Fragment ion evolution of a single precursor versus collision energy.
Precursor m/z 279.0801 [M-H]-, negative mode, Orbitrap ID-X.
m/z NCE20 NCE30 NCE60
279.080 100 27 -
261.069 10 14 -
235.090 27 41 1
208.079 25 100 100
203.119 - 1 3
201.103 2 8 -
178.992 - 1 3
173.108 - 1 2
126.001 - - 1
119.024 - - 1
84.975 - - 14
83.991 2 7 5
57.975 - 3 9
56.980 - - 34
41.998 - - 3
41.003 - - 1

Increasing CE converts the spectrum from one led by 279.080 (C13H15N2O3S-) to one led by 208.079 (C11H14NOS-).
{"fragments": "261.069 C13H13N2O2S-; 235.090 C12H15N2OS-; 208.079 C11H14NOS-", "formula": "C13H16N2O3S", "smiles": "C1CCCC2C1CC(C(=O)O)N2C(=O)c1cscn1", "name": "1-(1,3-thiazole-4-carbonyl)-octahydro-1H-indole-2-carboxylic acid"}
